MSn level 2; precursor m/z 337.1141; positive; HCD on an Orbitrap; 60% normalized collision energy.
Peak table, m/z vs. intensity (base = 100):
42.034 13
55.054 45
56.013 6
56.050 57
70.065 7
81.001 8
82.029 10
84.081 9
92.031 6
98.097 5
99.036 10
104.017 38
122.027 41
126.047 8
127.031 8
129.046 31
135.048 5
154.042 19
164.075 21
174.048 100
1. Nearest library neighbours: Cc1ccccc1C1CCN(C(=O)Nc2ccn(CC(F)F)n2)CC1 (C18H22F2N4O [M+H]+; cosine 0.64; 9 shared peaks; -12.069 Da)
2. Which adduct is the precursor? [M+H]+
3. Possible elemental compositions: C10H21FO11 (+0.1 ppm), C12H18F2N4O3S (+0.2 ppm), C12H24ClF2O4P (-0.2 ppm), C13H22FN2O3PS (-1.4 ppm), C17H21ClN2OS (+1.5 ppm); 41 CHNOPSFCl formulas within 5 ppm
4. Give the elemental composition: C12H18F2N4O3S
5. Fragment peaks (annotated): 122.027 C3H8NO2S+, 104.017 C3H6NOS+, 84.081 C5H10N+, 82.029 C4H4NO+, 81.001 CH5O2S+, 56.050 C3H6N+, 55.054 C4H7+, 42.034 C2H4N+
6. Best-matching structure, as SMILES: C1CC(C)S(=O)(=O)CCN1C(=O)Nc1cnn(CC(F)F)c1
7. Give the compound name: N-[1-(2,2-difluoroethyl)-1H-pyrazol-4-yl]-7-methyl-1,1-dioxo-1lambda6,4-thiazepane-4-carboxamide
